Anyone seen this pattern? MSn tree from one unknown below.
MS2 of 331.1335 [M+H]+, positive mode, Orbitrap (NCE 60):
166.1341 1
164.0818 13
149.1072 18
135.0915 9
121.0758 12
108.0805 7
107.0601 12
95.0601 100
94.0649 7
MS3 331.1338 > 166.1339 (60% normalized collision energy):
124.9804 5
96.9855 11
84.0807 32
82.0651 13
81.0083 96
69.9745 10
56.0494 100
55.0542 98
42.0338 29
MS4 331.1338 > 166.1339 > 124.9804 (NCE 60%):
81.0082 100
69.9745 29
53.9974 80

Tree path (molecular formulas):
C15H19N6OS+ -(C6H3N3OS)-> C9H16N3+
Composition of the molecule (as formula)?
C15H18N6OS
Best-matching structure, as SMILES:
Cc1nsc(NC(=O)N2CCC(c3cnn(C)c3)CC2)c1C#N
